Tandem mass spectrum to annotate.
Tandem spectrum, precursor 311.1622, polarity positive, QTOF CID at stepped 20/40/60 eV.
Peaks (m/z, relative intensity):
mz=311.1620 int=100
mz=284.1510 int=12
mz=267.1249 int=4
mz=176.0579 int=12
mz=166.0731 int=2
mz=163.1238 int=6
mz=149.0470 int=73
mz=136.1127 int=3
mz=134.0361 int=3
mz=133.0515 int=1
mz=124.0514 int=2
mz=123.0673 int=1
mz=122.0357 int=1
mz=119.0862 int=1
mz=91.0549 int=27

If [M+H]+ is correct, the neutral compound is 311.1622 - 1.0073 = 310.1549 Da.
formula_candidates=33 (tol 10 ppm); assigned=C16H18N6O; error=+2.3 ppm; rdbe=11
Formulas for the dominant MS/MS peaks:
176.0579 C7H6N5O+, loss of C9H13N
91.0549 C7H7+, loss of C9H12N6O; benzyl/tropylium
Hence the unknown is Cn1ncc(C(=O)NCCCc2ccccc2)c1-n1cnnc1, corresponding to C16H18N6O.
